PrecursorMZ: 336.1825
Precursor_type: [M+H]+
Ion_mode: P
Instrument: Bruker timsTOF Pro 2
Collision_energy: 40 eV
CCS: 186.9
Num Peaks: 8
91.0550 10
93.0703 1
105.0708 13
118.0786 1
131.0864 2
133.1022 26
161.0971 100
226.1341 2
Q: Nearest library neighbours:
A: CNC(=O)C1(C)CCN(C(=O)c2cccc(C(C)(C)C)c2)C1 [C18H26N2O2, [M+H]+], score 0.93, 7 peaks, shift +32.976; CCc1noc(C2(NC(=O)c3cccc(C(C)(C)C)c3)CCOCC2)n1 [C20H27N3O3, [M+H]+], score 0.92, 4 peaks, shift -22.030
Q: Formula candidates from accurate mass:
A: C19H21N5O (+1.8 ppm), C8H24ClF2N9O (-2.4 ppm), C13H23F2N5O3 (-5.0 ppm), C19H26FNOS (+9.9 ppm); 28 CHNOPSFCl formulas within 10 ppm
Q: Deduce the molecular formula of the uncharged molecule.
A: C19H21N5O
Q: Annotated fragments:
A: 161.0971 C11H13O+, 133.1022 C10H13+
Q: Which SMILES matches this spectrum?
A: Cc1ccc(-n2nccc2NC(=O)c2cccc(C(C)(C)C)c2)nn1
